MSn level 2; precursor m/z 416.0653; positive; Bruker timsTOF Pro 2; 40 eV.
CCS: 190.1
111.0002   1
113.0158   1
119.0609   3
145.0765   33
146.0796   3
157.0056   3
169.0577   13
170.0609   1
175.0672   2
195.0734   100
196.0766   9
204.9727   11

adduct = [M+H]+
candidate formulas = C17H16ClF2N3O3S (+2.7 ppm), C9H11F6N5O7 (+4.2 ppm), C15H18ClN5O3S2 (+9.8 ppm), C21H10FN5O2S (+9.9 ppm); 259 CHNOPSFCl formulas within 10 ppm
formula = C17H16ClF2N3O3S
fragments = 204.9727 C7H6ClO3S+; 195.0734 C10H9F2N2+; 169.0577 C8H7F2N2+; 145.0765 C9H9N2+
smiles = COc1cc(Cl)ccc1S(=O)(=O)NC(C)c1nc2ccccc2n1C(F)F
